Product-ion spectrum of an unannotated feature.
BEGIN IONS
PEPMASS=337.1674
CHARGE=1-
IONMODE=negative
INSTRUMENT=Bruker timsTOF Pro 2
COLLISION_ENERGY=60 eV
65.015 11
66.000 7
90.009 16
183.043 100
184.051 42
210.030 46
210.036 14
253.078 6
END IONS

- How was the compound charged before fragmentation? [M-H]-
- Mass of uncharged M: 338.1743
- Ion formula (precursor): C19H21N4O2-
- Assign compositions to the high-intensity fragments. 210.030 C11H4N3O2-; 184.051 C10H6N3O-
- Which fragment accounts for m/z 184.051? C10H6N3O-
- Precursor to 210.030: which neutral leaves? C8H17N
- Which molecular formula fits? C19H22N4O2
- Total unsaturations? 11
- Substructures: amide, benzene ring, pyrazole, pyrimidine
- 2D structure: CCC1CCCCCN1C(=O)c1c[nH]n2c1nc(=O)c1ccccc12
